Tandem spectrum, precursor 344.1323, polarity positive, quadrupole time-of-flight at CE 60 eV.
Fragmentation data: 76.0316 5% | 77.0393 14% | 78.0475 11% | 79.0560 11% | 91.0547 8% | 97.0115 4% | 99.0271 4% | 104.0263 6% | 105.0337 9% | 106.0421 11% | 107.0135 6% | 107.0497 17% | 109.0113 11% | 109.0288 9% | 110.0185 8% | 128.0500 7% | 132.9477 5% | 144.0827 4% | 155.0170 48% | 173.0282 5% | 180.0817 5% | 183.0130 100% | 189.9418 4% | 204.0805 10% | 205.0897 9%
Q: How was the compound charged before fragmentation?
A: [M+H]+
Q: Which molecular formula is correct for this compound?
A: C19H21NO3S
Q: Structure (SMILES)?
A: CC1CCCN(C(=O)c2cccc(S(C)(=O)=O)c2)c2ccccc21
